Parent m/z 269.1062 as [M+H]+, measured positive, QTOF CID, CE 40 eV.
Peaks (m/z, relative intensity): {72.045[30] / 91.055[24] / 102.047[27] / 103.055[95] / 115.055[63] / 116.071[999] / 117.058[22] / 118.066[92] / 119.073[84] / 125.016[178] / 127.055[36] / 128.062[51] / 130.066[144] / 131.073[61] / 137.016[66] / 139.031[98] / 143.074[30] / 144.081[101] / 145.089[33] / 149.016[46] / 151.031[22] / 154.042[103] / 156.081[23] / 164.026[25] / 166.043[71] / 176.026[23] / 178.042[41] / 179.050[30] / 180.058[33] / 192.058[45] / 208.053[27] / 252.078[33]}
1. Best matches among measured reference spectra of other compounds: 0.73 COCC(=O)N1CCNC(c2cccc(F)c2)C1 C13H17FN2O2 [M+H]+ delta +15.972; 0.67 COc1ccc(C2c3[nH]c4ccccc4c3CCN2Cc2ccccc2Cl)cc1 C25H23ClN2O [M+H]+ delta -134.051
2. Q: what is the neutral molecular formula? C13H17ClN2O2
3. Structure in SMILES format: COCC(=O)N1CCNC(c2ccccc2Cl)C1
